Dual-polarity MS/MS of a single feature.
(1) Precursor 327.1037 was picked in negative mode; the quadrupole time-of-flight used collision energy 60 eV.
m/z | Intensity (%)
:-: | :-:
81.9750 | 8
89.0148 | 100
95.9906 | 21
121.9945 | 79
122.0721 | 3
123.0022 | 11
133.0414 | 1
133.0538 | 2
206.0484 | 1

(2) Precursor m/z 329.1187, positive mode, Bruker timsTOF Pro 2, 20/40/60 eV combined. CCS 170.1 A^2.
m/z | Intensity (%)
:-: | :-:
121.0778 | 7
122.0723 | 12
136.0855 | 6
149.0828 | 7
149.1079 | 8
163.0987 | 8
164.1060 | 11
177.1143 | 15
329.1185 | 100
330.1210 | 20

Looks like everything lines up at 328.1110 from 327.1037 as [M-H]-; 328.1114 from 329.1187 as [M+H]+ neutral.
FORMULA: C15H16N6OS
FRAGMENTS: from the [M+H]+ precursor, 177.1143 C9H13N4+, 163.0987 C8H11N4+, 149.0828 C7H9N4+, 136.0855 C7H10N3+, 122.0723 C6H8N3+
SMILES: N#Cc1ccsc1NC(=O)CN1CCn2c(nnc2C2CC2)C1
